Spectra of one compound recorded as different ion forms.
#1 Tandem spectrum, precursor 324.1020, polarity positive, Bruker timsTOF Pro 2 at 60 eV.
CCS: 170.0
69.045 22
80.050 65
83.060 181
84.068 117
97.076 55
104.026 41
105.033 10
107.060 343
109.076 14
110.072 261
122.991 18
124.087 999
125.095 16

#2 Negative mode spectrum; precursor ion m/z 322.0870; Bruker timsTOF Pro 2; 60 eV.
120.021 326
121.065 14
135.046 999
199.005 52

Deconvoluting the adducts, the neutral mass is 323.0947 from 324.1020 as [M+H]+, 323.0943 from 322.0870 as [M-H]-.
Deduce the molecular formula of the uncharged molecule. C14H17N3O4S
Key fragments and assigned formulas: from the [M-H]- precursor, 135.046 C8H7O2-
Please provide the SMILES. c1(S(=O)(=O)Nc2c(C)nn(C)c2C)cccc(C(=O)OC)c1
Molecule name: methyl 3-[(1,3,5-trimethyl-1H-pyrazol-4-yl)sulfamoyl]benzoate
